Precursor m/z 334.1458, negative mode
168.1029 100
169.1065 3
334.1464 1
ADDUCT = [M-H]-
FORMULA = C18H22FNO4
FRAGMENTS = 168.1029 C9H14NO2-
SMILES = O=C(O)C(CNC(=O)C1CC1C1CCOCC1)c1ccc(F)cc1
NAME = rac-2-(4-fluorophenyl)-3-{[(1R,2S)-2-(oxan-4-yl)cyclopropyl]formamido}propanoic acid
INSTRUMENT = Bruker timsTOF Pro 2
COLLISION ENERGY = 20 eV
CCS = 193.9
